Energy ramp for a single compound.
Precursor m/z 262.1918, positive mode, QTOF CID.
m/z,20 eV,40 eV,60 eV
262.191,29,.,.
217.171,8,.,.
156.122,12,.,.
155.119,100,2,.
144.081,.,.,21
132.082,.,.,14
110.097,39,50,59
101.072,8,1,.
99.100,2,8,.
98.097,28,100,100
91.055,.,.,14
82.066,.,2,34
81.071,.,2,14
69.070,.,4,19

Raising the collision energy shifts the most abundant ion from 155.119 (C8H15N2O+) to 98.097 (C6H12N+).
- Ion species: [M+H]+
- Product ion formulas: 155.119 C8H15N2O+; 144.081 C10H10N+; 132.082 C9H10N+; 110.097 C7H12N+; 98.097 C6H12N+; 91.055 C7H7+; 82.066 C5H8N+; 81.071 C6H9+
- What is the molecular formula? C15H23N3O
- Molecular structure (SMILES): Cc1ccc(NC2CCN(C(C)C(N)=O)CC2)cc1
- Identify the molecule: 2-{4-[(4-methylphenyl)amino]piperidin-1-yl}propanamide
